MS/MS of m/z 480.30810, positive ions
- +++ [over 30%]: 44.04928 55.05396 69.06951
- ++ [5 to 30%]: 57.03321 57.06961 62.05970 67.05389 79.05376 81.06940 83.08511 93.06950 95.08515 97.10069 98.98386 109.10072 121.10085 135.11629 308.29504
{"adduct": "[M+H]+", "formula": "C23H46NO7P", "fragments": "69.06951 C5H9+; 55.05396 C4H7+; 44.04928 C2H6N+", "class": "Lipids and lipid-like molecules > Glycerophospholipids", "groups": "ester; alcohol; primary amine; phosphate; long alkyl chain", "smiles": "CCCCCCCCC=CCCCCCCCC(=O)OCC(O)COP(=O)(O)OCCN", "name": "LPE 18:1", "instrument": "Orbitrap ID-X", "collision_energy": "NCE 60"}
